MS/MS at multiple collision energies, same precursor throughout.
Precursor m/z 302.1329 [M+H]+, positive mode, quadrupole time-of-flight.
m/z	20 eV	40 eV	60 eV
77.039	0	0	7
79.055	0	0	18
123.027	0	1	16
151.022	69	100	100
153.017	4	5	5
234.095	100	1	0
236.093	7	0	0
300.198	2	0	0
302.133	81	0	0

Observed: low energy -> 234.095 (C13H16NOS+) base peak; high energy -> 151.022 (C8H7OS+) base peak.
Formula: C16H19N3OS
Smiles: O=C(c1cc2c(s1)CCC2)N1CCCC(n2ccnc2)C1
Name: 1-{4H,5H,6H-cyclopenta[b]thiophene-2-carbonyl}-3-(1H-imidazol-1-yl)piperidine
